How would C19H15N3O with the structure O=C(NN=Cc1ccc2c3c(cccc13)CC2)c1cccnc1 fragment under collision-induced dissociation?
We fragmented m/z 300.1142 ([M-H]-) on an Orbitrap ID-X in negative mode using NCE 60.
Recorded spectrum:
m/z (Th)         intensity [%]
41.998           90
103.030          100
121.041          7
193.066          10
